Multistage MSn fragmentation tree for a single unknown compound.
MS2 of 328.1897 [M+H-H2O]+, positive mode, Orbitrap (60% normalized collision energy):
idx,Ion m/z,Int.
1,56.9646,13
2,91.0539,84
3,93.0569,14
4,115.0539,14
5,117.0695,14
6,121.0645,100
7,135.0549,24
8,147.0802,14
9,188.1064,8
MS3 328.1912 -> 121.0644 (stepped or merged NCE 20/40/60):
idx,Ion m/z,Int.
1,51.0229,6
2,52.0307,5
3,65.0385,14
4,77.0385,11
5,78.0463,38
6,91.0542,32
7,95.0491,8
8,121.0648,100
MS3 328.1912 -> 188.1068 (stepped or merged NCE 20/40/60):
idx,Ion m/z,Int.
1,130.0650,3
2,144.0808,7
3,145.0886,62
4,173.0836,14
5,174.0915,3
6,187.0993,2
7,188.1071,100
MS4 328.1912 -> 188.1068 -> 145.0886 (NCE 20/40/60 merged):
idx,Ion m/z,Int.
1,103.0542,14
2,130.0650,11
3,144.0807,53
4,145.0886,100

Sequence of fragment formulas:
C20H26NO3+ -(C12H17NO2)-> C8H9O+
C20H26NO3+ -(C8H12O2)-> C12H14NO+ -(C2H3O)-> C10H11N+
formula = C20H27NO4
smiles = COc1ccc(C(O)C(C)NC(C)C(O)c2ccc(OC)cc2)cc1
